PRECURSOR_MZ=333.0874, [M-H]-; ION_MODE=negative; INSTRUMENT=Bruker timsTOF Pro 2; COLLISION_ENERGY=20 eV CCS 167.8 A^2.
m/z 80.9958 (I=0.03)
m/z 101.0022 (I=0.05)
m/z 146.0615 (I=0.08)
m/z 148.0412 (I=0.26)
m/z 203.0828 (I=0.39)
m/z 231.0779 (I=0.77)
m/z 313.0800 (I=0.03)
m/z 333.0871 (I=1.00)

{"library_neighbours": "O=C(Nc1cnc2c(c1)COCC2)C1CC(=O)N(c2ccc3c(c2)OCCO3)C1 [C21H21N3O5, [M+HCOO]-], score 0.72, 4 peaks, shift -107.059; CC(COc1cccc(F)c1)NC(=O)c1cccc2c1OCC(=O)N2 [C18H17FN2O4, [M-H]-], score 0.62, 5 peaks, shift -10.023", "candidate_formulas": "C14H14F4N2O3 (+1.9 ppm), C12H14N8O2S (-4.1 ppm), C16H21ClF2OS (-6.9 ppm), C18H19ClO4 (-7.5 ppm); 91 CHNOPSFCl formulas within 10 ppm", "formula": "C14H14F4N2O3", "groups": "amide; lactam; benzene ring", "smiles": "O=C1COc2ccccc2N1CCCNC(=O)C(F)(F)C(F)F"}
